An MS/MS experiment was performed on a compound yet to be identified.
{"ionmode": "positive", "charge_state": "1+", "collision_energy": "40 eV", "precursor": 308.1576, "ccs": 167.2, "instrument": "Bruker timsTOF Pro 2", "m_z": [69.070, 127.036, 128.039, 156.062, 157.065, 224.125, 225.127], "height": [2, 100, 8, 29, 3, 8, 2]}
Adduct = [M+H]+
Formula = C16H19F2N3O
Groups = tertiary amine; benzene ring; aryl fluoride
Smiles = Cc1nnc(CN(Cc2cc(F)ccc2F)C2CCCC2)o1
